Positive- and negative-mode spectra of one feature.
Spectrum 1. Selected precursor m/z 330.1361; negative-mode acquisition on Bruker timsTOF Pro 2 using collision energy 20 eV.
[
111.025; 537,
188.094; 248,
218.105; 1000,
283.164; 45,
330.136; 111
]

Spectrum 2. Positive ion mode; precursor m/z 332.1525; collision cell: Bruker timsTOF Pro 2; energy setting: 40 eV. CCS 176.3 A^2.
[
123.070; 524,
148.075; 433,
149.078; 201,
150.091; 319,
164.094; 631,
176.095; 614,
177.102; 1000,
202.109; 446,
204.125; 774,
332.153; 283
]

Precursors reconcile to 331.1434 from 330.1361 as [M-H]-, 331.1452 from 332.1525 as [M+H]+.
- Top-ranked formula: C16H18FN5O2
- Assign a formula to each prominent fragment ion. from the [M+H]+ precursor, 202.109 C10H12N5+; 150.091 C9H12NO+; 148.075 C9H10NO+
- SMILES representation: CCc1cc(NCC(O)COc2cccc(F)c2)n2ncnc2n1
- Which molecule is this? 1-({5-ethyl-[1,2,4]triazolo[1,5-a]pyrimidin-7-yl}amino)-3-(3-fluorophenoxy)propan-2-ol
